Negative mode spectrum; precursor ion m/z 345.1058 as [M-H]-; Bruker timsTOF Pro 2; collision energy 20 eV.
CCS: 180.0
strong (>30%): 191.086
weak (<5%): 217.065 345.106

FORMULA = C13H22N4O3S2
FRAGMENTS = 191.086 C7H15N2O2S-
SMILES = CC(NC(=O)NC1CCCCC1NS(C)(=O)=O)c1nccs1
